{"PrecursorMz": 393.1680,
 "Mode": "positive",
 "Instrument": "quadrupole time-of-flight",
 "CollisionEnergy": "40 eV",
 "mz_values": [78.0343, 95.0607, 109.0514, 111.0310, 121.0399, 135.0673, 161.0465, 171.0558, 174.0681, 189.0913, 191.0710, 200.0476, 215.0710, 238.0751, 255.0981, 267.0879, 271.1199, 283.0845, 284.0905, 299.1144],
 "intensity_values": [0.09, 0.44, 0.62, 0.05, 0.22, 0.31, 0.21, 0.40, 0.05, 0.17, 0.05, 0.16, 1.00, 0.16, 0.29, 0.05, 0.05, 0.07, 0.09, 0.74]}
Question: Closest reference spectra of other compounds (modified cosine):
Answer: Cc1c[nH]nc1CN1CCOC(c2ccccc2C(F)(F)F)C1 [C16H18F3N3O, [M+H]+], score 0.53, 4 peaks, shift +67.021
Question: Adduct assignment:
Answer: [M+H]+
Question: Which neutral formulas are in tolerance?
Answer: C10H27ClFN8O3P (-2.3 ppm), C20H20N6O3 (+2.6 ppm), C12H27ClF2N6O2S (+8.8 ppm); 127 CHNOPSFCl formulas within 10 ppm
Question: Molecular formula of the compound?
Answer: C20H20N6O3
Question: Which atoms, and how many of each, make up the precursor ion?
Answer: C20H21N6O3+
Question: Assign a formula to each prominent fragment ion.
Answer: 299.1144 C15H15N4O3+, 215.0710 C13H11O3+, 171.0558 C10H7N2O+, 135.0673 C6H7N4+, 95.0607 C5H7N2+
Question: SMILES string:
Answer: COc1ccc(C2C(C(=O)Nc3ccccn3)=C(C)Nc3ncnn32)cc1OC
